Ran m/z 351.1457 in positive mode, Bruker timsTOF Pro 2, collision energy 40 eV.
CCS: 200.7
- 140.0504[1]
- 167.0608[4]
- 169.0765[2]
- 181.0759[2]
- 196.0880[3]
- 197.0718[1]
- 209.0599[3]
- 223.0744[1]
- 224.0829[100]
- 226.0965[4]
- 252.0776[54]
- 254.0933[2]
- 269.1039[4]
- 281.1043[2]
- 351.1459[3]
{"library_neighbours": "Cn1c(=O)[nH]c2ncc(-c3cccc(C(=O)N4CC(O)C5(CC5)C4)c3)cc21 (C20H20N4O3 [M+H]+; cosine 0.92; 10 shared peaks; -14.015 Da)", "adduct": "[M+H]+", "neutral_mass": "350.1379", "candidate_formulas": "C10H20FN8O3P (+1.2 ppm), C19H18N4O3 (+1.5 ppm), C14H24F2N4S2 (-7.5 ppm), C10H21F3N4O6 (-8.3 ppm); 76 CHNOPSFCl formulas within 10 ppm", "formula": "C19H18N4O3", "fragments": "252.0776 C14H10N3O2+, 226.0965 C13H12N3O+, 224.0829 C13H10N3O+", "groups": "amide; benzene ring; pyridine; imidazole", "smiles": "Cn1c(=O)[nH]c2ncc(-c3cccc(C(=O)NC4C5COCC54)c3)cc21"}
